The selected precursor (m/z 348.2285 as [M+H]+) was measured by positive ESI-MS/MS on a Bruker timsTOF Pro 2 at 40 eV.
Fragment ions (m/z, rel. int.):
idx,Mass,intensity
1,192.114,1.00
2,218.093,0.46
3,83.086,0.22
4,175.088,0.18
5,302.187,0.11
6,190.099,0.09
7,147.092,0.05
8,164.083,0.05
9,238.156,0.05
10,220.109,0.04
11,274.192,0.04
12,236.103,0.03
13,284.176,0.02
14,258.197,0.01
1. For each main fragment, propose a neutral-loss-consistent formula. 302.187 C17H24N3O2+, 218.093 C11H12N3O2+, 192.114 C10H14N3O+, 175.088 C10H11N2O+, 83.086 C6H11+
2. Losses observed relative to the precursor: C2H6O (ethanol) to 302.187
3. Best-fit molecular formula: C19H29N3O3
4. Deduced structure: C1CN(C(=O)C(C)(C)C2CC2)CCC1c1nc(C)c(C(=O)OCC)[nH]1
